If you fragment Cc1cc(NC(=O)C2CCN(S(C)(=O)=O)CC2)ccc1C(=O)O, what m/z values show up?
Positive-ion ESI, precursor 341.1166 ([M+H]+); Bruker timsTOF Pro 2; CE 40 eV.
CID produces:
{"mz_array": [206.081, 162.059, 152.072, 134.061, 108.012, 106.066, 84.081, 83.073, 82.065, 79.054],
 "intensity_array": [0.04, 0.69, 0.04, 1.00, 0.25, 0.22, 0.63, 0.06, 0.07, 0.02]}
